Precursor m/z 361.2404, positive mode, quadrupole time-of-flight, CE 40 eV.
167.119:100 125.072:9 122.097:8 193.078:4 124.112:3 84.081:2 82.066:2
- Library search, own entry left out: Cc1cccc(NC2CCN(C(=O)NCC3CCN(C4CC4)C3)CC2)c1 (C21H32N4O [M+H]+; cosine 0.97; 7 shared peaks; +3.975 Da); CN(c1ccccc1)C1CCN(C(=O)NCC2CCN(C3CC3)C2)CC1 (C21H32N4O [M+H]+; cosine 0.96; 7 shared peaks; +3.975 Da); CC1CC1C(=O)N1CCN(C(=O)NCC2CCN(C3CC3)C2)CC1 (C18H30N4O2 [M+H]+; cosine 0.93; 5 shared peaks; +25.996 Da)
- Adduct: [M+H]+
- Based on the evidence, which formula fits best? C20H29FN4O
- Substructures: tertiary amine; aniline nitrogen; urea; benzene ring; piperidine; pyrrolidine; aryl fluoride
- What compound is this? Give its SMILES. O=C(NCC1CCN(C2CC2)C1)N1CCC(Nc2ccc(F)cc2)CC1
- What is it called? N-[(1-cyclopropylpyrrolidin-3-yl)methyl]-4-[(4-fluorophenyl)amino]piperidine-1-carboxamide
